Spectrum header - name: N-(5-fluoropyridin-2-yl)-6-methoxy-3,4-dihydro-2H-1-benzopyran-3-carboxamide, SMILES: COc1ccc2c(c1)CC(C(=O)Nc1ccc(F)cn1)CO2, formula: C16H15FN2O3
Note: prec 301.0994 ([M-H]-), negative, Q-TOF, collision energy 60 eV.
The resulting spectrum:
134.0382	100
161.0242	86
111.0370	51
148.0536	49
145.0293	38
161.0544	16
133.0275	10
117.0355	9
Ion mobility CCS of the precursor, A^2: 173.4
